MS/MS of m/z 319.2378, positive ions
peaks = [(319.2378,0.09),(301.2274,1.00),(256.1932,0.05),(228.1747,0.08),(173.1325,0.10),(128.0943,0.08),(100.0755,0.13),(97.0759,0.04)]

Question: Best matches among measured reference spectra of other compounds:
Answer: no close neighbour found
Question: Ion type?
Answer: [M+H]+
Question: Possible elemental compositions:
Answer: C19H30N2O2 (-0.6 ppm), C14H31ClN6 (+2.0 ppm), C12H30N8S (-2.8 ppm), C12H27FN8O (+4.2 ppm), C16H31FN2O3 (-4.2 ppm)
Question: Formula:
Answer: C19H30N2O2
Question: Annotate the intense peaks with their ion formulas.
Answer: 301.2274 C19H29N2O+, 173.1325 C13H17+, 100.0755 C5H10NO+
Question: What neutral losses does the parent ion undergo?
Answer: H2O (water) to 301.2274
Question: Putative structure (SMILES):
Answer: c1cc(C(O)CN2CCN(CCO)CC2)ccc1C1CCCC1
Question: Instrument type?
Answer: Orbitrap ID-X
Question: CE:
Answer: 30% (normalized)
